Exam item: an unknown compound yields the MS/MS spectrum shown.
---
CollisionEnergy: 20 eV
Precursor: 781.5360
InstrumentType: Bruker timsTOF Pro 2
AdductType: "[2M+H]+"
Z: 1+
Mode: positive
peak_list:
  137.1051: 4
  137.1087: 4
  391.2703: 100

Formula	C21H34N4O3
Smiles	CC(C)(C)n1cc(CN2CCN(C(=O)CC3CCC(C(=O)O)CC3)CC2)cn1
